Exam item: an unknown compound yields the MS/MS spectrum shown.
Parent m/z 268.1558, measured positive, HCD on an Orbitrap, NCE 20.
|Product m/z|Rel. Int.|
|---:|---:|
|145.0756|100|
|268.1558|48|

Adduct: [M+H]+
Neutral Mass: 267.1484
Precursor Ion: C15H18N5+
Fragments: 145.0756 C9H9N2+
Formula: C15H17N5
Rdbe: 10
Groups: benzene ring, imidazole, pyrimidine
Smiles: Cc1cc(C)nc(NCc2nc3ccccc3n2C)n1
